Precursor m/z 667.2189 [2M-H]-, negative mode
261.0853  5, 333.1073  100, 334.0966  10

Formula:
C17H16F2N2O3
Instrument:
Bruker timsTOF Pro 2
CE:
20 eV
CCS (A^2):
250.6
